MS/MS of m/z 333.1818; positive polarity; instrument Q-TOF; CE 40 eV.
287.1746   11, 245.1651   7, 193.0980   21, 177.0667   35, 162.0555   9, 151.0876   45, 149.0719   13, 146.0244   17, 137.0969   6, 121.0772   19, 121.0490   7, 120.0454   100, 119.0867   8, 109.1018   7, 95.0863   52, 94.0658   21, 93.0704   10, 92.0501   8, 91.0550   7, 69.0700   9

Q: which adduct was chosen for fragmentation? [M+H]+
Which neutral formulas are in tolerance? C16H29O5P (-2.2 ppm), C18H24N2O4 (+2.8 ppm), C12H25N6O3P (+5.9 ppm); 35 CHNOPSFCl formulas within 10 ppm
What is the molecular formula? C18H24N2O4
Major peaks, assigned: 151.0876 C8H11N2O+, 120.0454 C7H6NO+, 95.0863 C7H11+
Structure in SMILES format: CNC(=O)c1ccc(NC(=O)CC2(C(=O)O)CCCCCC2)cc1
